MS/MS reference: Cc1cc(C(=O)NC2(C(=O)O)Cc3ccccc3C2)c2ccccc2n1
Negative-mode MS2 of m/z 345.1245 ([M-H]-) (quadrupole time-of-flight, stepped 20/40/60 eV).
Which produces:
strong (>30%): 130.066 [C9H8N-] 142.066 [C10H8N-] 301.135 [C20H17N2O-] 345.125 [C21H17N2O3-]
medium (5-30%): 115.055 [C9H7-] 158.061 [C10H8NO-] 159.045 [C10H7O2-] 185.072 [C11H9N2O-] 258.129
weak (<5%): 299.119 [C20H15N2O-]
